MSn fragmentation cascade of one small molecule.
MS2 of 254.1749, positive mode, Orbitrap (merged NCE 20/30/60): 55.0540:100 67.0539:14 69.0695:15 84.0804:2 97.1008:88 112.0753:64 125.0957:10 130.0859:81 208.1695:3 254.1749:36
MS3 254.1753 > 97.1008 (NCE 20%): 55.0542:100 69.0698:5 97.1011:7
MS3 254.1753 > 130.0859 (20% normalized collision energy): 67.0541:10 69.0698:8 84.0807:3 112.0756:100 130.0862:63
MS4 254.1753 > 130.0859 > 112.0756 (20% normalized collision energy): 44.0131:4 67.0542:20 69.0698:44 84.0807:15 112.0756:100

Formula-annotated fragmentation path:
C14H24NO3+ -(C7H11NO3)-> C7H13+
C14H24NO3+ -(C8H12O)-> C6H12NO2+ -(H2O)-> C6H10NO+
adduct	[M+H]+
formula	C14H23NO3
smiles	O=C(O)C1CCC(NC(=O)C2CCCCCC2)C1
